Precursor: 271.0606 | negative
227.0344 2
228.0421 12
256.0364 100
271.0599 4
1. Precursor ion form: [M-H]-
2. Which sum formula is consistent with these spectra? C15H12O5
3. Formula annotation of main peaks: 256.0364 C14H8O5-; 228.0421 C13H8O4-
4. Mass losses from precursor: CH3 (a methyl radical) to 256.0364
5. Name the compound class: 1-benzopyrans
6. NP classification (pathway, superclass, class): Polyketides; Xanthones
7. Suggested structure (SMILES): COc1cc(O)c2c(=O)c3c(C)cc(O)cc3oc2c1
8. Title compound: Griseoxanthone C
9. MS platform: Orbitrap ID-X
10. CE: NCE 45
